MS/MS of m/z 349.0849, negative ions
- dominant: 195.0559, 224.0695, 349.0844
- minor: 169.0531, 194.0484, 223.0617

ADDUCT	[M-H]-
CANDIDATE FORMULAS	C17H19O6P (+0.7 ppm), C11H19ClN6O3S (-1.7 ppm), C12H14N8O3S (+3.5 ppm), C19H15ClN4O (-3.6 ppm); 55 CHNOPSFCl formulas within 5 ppm
FORMULA	C19H15ClN4O
PRECURSOR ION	C19H14ClN4O-
FRAGMENTS	224.0695 C12H8N4O-, 223.0617 C12H7N4O-, 195.0559 C12H7N2O-
RDBE	14
SMILES	Nc1n[nH]c2cc(-c3ccc(=O)n(Cc4cccc(Cl)c4)c3)ccc12
INSTRUMENT	Orbitrap ID-X
COLLISION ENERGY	NCE 20/30/45/60 merged
